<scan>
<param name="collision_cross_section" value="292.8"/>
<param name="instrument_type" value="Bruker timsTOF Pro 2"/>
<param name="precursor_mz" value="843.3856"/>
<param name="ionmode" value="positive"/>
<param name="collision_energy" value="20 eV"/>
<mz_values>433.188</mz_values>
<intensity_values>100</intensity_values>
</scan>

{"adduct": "[2M+Na]+", "formula": "C19H30N4O4S"}
